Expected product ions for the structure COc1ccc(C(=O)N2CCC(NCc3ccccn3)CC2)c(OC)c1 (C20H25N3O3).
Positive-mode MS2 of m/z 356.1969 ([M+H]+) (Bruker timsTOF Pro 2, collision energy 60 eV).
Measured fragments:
- high: 122.0368 / 165.0552 [C9H9O3+]
- mid: 77.0396 [C6H5+] / 92.0263 / 107.0135 / 107.0501 [C7H7O+] / 135.0450 [C8H7O2+] / 150.0318
- low: 79.0187 [C5H3O+] / 94.0422 / 109.0655 [C7H9O+]
